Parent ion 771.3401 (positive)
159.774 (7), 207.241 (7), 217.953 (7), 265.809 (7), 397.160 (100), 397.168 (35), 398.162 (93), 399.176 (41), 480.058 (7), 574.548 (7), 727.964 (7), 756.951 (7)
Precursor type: [2M+Na]+. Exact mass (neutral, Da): 374.1743. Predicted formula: C22H22N4O2. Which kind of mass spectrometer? Bruker timsTOF Pro 2. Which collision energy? 60 eV. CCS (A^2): 276.4.
